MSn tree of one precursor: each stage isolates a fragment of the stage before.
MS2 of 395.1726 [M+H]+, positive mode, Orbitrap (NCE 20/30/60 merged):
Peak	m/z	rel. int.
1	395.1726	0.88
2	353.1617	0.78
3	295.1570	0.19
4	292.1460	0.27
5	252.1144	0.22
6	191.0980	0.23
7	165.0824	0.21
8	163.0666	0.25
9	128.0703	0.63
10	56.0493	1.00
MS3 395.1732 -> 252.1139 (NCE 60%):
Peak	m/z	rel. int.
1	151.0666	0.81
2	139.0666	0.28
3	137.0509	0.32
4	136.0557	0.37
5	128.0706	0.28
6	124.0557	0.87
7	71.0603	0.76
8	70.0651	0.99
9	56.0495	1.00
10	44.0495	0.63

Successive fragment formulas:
C18H24FN4O5+ -(C6H9NO3)-> C12H15FN3O2+
FORMULA	C18H23FN4O5
SMILES	CC(=O)NCC1CN(c2ccc(N3CCN(C(=O)CO)CC3)c(F)c2)C(=O)O1
NAME	Eperezolid
